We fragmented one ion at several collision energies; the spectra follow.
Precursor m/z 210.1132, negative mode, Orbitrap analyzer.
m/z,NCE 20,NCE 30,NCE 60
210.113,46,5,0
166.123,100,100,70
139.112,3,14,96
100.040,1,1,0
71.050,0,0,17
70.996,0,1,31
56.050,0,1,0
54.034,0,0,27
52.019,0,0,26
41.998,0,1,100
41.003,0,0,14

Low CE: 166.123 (C10H16NO-) most intense. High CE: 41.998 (CNO-) most intense.
1. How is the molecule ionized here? [M-H]-
2. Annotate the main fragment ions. 166.123 C10H16NO-, 139.112 C9H15O-, 71.050 C4H7O-, 54.034 C3H4N-, 52.019 C3H2N-, 41.998 CNO-, 41.003 C2HO-
3. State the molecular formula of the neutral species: C11H17NO3
4. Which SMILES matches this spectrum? O=C(O)C1CN(C(=O)C2CCCCC2)C1
